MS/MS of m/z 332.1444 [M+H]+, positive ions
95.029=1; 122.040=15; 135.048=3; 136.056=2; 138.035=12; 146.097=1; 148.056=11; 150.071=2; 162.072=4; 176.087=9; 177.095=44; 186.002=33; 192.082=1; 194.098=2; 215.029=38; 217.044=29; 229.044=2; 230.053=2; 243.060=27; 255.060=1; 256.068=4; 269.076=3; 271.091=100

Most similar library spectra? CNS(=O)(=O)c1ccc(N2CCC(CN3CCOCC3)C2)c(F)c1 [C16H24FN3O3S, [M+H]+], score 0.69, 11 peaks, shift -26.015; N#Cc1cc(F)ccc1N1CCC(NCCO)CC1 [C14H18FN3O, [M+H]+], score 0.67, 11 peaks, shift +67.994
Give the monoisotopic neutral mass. 331.1366
What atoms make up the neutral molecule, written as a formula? C14H22FN3O3S
Major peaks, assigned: 271.091 C12H16FN2O2S+, 243.060 C10H12FN2O2S+, 217.044 C8H10FN2O2S+, 215.029 C8H8FN2O2S+, 186.002 C7H5FNO2S+, 176.087 C11H11FN+, 148.056 C9H7FN+, 122.040 C7H5FN+
Mass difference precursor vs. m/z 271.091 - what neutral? C2H7NO
RDB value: 5
Q: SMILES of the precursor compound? CNS(=O)(=O)c1ccc(N2CCC(NCCO)CC2)c(F)c1
MS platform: Bruker timsTOF Pro 2
CE: 40 eV
CCS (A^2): 182.0
